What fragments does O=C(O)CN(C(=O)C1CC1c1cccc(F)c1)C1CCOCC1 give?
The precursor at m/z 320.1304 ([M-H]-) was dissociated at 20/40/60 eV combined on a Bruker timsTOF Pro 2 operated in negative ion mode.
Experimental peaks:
strong (>30%): 276.1405 320.1299
medium (5-30%): 95.0300 109.0457 115.0549 135.0610 148.0329 161.0405 163.0565 189.1084 192.0828 248.1456
weak (<5%): 147.0613 180.1025 191.0753 246.1301
